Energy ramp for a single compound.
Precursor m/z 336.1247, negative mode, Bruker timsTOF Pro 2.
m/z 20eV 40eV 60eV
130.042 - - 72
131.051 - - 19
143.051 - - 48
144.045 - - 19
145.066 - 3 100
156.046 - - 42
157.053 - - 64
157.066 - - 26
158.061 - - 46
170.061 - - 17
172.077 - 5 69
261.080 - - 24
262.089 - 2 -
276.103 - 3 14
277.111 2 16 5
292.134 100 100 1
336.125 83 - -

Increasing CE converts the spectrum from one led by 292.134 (C19H18NO2-) to one led by 145.066 (C10H9O-).
Adduct	[M-H]-
Formula	C20H19NO4
Smiles	c1cc(C(=O)N2Cc3ccc(OC)cc3C3(CC3)C2)ccc1C(=O)O
